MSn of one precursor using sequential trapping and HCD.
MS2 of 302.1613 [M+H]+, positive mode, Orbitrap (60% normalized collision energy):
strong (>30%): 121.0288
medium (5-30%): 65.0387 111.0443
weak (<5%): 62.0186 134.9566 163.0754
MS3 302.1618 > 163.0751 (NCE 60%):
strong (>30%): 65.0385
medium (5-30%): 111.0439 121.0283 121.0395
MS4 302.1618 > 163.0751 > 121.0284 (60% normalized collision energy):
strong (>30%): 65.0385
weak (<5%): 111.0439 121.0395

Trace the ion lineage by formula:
C15H20N5O2+ -(C5H9N5)-> C10H11O2+ -(C3H6)-> C7H5O2+
1. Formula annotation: C15H19N5O2
2. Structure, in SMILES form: CC(C)Oc1ccc(C(=O)N2CCC(c3nn[nH]n3)C2)cc1
